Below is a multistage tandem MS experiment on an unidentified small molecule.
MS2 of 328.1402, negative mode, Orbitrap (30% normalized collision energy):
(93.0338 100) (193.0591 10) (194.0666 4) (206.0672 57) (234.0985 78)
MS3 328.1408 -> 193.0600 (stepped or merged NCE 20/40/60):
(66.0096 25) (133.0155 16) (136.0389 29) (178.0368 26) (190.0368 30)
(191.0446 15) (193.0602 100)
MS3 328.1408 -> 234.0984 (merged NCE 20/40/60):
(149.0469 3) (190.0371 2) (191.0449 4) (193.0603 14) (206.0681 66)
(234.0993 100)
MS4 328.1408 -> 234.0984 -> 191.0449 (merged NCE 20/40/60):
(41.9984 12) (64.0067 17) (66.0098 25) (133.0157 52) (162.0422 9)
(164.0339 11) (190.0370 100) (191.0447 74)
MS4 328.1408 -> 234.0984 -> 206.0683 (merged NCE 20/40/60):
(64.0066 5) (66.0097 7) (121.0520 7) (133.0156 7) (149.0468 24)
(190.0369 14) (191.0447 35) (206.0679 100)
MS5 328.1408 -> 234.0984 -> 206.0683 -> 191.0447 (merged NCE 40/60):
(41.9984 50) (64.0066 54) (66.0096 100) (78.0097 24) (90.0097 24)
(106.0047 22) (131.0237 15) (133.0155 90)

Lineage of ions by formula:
C16H18N5O3- -(C9H11O)-> C7H7N5O2-
C16H18N5O3- -(C6H6O)-> C10H12N5O2- -(C3H7)-> C7H5N5O2-
C16H18N5O3- -(C6H6O)-> C10H12N5O2- -(C2H4)-> C8H8N5O2- -(CH3)-> C7H5N5O2-
1. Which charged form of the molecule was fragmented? [M-H]-
2. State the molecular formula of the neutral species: C16H19N5O3
3. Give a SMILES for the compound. Cn1c(=O)c2c(nc(N)n2CCCOc2ccccc2)n(C)c1=O
